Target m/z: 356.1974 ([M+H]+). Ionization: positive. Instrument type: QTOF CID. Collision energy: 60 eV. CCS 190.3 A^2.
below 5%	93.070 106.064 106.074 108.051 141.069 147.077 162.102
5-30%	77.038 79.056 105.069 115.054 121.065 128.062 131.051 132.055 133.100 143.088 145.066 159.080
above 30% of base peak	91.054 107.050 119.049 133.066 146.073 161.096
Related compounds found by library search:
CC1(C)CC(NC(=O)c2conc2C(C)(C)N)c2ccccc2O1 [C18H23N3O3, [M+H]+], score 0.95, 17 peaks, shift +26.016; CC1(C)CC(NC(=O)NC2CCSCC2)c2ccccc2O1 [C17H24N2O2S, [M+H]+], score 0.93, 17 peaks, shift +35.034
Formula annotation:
C20H25N3O3
Which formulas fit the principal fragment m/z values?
133.066 C9H9O+; 107.050 C7H7O+; 91.054 C7H7+
Annotated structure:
CC1(C)CC(NC(=O)c2c[nH]nc2C2CCOCC2)c2ccccc2O1
